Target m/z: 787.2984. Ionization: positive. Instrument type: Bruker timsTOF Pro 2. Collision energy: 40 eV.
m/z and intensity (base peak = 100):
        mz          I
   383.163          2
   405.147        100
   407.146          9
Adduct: [2M+Na]+
Formula: C18H26N2O5S
